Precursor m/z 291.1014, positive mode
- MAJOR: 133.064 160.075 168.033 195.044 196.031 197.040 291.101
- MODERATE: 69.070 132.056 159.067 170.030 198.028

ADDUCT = [M+H]+
NEUTRAL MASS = 290.0934
FORMULA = C14H15ClN4O
SMILES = O=C(Nc1ccc(-n2cncn2)c(Cl)c1)C1CCCC1
INSTRUMENT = Bruker timsTOF Pro 2
COLLISION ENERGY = 40 eV
CCS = 177.3
